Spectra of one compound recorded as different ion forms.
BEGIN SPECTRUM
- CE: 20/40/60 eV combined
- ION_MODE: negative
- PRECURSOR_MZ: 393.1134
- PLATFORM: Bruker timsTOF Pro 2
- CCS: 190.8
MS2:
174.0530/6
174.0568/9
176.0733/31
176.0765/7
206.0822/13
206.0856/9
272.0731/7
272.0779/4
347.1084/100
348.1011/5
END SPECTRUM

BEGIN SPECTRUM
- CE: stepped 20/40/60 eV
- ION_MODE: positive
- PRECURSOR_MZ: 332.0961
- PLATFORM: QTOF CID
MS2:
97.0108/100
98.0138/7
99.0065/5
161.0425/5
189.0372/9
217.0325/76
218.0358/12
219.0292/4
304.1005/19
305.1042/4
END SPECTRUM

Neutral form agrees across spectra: 348.1152 from 393.1134 as [M+HCOO]-; 348.1154 from 332.0961 as [M+H-NH3]+.
Question: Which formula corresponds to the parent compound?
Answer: C17H20N2O4S
Question: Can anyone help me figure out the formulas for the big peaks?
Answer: from the [M+HCOO]- precursor, 347.1084 C17H19N2O4S-; 272.0779 C15H14NO2S-; 206.0822 C11H12NO3-; 176.0733 C10H10NO2-; 174.0568 C10H8NO2-
Question: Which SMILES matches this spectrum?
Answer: O=C(N)C(C)(COC)NC(=O)c1cccc(OCc2cccs2)c1
Question: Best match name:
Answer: 3-methoxy-2-methyl-2-({3-[(thiophen-2-yl)methoxy]phenyl}formamido)propanamide
